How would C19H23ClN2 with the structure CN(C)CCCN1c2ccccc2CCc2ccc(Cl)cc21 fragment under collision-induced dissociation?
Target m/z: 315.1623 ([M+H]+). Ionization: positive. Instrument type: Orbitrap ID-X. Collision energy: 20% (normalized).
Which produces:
peak_list <- data.frame(mz = c(58.0648, 86.0960, 270.1046, 315.1627),
  intensity = c(15, 100, 2, 21),
  ion = c("C3H8N+", "C5H12N+", "C17H17ClN+", "C19H24ClN2+"))
